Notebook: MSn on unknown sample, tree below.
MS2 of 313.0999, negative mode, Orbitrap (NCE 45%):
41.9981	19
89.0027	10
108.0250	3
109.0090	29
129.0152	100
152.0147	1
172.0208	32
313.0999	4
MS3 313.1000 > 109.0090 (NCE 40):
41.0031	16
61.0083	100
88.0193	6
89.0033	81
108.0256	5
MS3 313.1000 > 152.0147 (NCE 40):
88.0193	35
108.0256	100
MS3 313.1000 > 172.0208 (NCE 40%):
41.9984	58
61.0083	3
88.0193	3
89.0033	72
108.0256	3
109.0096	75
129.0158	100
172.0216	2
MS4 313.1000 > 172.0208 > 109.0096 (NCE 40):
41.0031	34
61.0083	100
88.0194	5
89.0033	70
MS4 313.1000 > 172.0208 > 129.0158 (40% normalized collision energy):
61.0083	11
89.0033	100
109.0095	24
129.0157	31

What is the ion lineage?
C14H15F2N2O4- -(C8H13FN2O3)-> C6H2FO-
C14H15F2N2O4- -(C4H12FNO3)-> C10H3FNO- -(C4HN)-> C6H2FO-
1. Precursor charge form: [M-H]-
2. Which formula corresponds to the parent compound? C14H16F2N2O4
3. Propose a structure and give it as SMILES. O=C(NCCC(=O)N1CCOCC1)c1c(F)ccc(O)c1F
